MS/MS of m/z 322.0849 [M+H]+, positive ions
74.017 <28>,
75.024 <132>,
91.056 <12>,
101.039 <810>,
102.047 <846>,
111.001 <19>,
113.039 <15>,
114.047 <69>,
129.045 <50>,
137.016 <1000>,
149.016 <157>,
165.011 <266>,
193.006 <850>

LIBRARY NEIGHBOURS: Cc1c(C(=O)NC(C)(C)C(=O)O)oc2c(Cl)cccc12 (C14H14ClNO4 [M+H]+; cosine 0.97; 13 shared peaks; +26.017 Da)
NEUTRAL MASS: 321.0768
CANDIDATE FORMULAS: C12H17FNO6P (-0.4 ppm), C16H16ClNO4 (+2.6 ppm), C19H12FNO3 (-7.8 ppm); 72 CHNOPSFCl formulas within 10 ppm
FORMULA: C16H16ClNO4
GROUPS: carboxylic acid, amide, benzene ring, pyrrolidine, furan, aryl chloride
SMILES: Cc1c(C(=O)N2CCC(C)(C(=O)O)C2)oc2c(Cl)cccc12
INSTRUMENT: Bruker timsTOF Pro 2
COLLISION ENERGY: 60 eV
CCS: 172.1
